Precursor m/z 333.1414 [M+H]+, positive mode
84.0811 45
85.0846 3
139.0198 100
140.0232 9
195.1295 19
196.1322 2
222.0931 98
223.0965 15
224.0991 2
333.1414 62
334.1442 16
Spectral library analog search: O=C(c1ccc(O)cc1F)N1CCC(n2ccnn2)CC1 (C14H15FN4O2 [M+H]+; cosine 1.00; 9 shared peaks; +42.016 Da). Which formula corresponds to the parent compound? C18H18F2N2O2. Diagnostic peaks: 84.0811 = tetrahydropyridinium (piperidine type). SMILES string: c1c(O)ccc(C(=O)N2CCC(Nc3ccc(F)cc3)CC2)c1F. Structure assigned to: 3-fluoro-4-{4-[(4-fluorophenyl)amino]piperidine-1-carbonyl}phenol. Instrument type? Bruker timsTOF Pro 2. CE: 20 eV. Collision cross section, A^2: 175.7.
